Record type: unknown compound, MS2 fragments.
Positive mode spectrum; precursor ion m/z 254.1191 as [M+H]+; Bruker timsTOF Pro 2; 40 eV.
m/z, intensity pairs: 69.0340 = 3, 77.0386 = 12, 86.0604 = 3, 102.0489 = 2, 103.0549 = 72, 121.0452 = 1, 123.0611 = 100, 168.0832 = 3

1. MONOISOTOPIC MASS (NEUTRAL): 253.1114
2. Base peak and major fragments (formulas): 123.0611 C8H8F+; 77.0386 C6H5+
3. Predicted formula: C13H16FNO3
4. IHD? 6
5. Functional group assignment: carboxylic acid; amide; benzene ring; aryl fluoride
6. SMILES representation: CC(CC(=O)O)NC(=O)C(C)c1cccc(F)c1
